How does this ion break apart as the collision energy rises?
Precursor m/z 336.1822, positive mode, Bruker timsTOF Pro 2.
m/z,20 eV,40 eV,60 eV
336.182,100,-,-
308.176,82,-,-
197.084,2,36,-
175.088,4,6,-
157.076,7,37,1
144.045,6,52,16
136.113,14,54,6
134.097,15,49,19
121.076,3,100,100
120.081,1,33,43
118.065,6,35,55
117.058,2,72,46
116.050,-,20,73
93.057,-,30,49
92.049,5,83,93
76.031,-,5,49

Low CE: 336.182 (C19H22N5O+) most intense. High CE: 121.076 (C7H9N2+) most intense.
Question: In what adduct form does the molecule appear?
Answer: [M+H]+
Question: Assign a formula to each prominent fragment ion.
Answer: 197.084 C11H9N4+; 157.076 C10H9N2+; 136.113 C9H14N+; 134.097 C9H12N+; 121.076 C7H9N2+; 120.081 C8H10N+; 118.065 C8H8N+; 117.058 C8H7N+
Question: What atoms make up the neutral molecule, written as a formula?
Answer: C19H21N5O
Question: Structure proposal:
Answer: CC(C)C(c1cccnc1)N(C)C(=O)c1cccc(-n2ccnn2)c1
